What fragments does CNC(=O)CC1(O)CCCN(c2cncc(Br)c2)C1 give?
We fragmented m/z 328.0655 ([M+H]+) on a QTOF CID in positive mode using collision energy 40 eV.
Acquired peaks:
  (279.0141,3) [C12H12BrN2O+]
  (255.0132,15) [C10H12BrN2O+]
  (251.0182,100) [C11H12BrN2+]
  (237.0007,2) [C10H10BrN2+]
  (235.9949,3) [C10H9BrN2+]
  (184.9714,11) [C6H6BrN2+]
CCS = 167.6
